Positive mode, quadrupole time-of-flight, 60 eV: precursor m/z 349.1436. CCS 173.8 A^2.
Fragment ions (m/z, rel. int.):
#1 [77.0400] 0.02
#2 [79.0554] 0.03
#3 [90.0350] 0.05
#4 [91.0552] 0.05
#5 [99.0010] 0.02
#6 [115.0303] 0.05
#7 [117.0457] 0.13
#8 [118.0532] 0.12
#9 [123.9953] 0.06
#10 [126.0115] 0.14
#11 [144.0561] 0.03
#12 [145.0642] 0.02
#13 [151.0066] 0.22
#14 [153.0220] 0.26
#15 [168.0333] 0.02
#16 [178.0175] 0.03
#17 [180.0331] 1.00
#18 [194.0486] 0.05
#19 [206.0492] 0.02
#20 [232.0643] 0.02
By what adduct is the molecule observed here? [M+H]+. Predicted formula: C17H21ClN4O2. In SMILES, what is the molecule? Cc1c(Cl)cnc(N2CCC(C3CCC(C(N)=O)O3)CC2)c1C#N.
